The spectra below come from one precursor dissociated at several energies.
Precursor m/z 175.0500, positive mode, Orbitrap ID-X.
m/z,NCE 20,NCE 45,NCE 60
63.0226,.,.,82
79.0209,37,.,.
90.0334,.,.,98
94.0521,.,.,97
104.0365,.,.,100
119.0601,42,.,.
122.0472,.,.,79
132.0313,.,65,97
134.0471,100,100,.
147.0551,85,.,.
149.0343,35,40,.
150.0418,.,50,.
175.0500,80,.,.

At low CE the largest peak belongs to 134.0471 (C7H6N2O+); by high CE, 104.0365 (C6H4N2+) is largest.
What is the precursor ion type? [M+H-H2O]+. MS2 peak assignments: 150.0418 C7H6N2O2+, 149.0343 C7H5N2O2+, 147.0551 C8H7N2O+, 134.0471 C7H6N2O+, 132.0313 C7H4N2O+, 119.0601 C7H7N2+, 104.0365 C6H4N2+. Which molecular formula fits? C9H8N2O3. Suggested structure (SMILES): COc1ccn2ccnc2c1C(=O)O. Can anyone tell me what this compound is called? 7-METHOXYIMIDAZO[1,2-A]PYRIDINE-8-CARBOXYLIC ACID.
